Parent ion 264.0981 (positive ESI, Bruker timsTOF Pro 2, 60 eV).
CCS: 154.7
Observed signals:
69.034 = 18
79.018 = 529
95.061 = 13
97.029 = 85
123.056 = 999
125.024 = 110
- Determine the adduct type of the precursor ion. [M+H]+
- Anyone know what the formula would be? C12H13N3O4
- Suggested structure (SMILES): Cc1cc(C(=O)NCc2ccc(C(=O)O)o2)nn1C
